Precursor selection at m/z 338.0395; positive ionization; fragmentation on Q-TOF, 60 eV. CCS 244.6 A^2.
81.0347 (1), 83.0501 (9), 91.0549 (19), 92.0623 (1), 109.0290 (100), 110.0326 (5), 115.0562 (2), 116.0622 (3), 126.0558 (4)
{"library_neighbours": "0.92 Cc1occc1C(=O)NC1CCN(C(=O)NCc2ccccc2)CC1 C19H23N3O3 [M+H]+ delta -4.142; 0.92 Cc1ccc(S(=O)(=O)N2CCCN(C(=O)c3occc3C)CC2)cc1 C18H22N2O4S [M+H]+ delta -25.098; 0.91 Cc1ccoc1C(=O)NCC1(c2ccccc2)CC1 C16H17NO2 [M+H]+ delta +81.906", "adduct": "[M+H]+", "formula": "C15H16BrNO3", "fragments": "126.0558 C6H8NO2+, 116.0622 C9H8+, 109.0290 C6H5O2+, 83.0501 C5H7O+", "rdbe": "8", "smiles": "Cc1ccc(C(=O)NC(C)(CO)c2cccc(Br)c2)o1"}
